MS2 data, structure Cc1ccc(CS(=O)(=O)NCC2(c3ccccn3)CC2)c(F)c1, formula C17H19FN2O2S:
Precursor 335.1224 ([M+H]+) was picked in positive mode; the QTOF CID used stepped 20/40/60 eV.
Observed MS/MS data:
over 30%: 123.0613
5 to 30%: 77.0400 103.0552 117.0580 132.0815 271.1611 335.1234
up to 5%: 97.0458
